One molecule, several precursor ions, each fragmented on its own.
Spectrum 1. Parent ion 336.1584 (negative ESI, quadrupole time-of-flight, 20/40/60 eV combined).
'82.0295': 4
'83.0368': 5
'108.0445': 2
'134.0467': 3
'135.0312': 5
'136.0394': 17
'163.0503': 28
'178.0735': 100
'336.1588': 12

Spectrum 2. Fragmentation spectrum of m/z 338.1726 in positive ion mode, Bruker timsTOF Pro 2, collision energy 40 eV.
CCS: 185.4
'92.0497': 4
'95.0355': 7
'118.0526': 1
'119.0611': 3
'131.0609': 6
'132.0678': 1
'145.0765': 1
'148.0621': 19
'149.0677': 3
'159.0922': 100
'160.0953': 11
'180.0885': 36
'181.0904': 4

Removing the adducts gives 337.1657 from 336.1584 as [M-H]-, 337.1653 from 338.1726 as [M+H]+.
{"formula": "C17H19N7O", "fragments": "from the [M+H]+ precursor, 180.0885 C7H10N5O+; 159.0922 C10H11N2+; 148.0621 C6H6N5+; 131.0609 C8H7N2+", "smiles": "CCC(Nc1cc(COC)nc2ncnn12)c1nc2ccccc2[nH]1"}
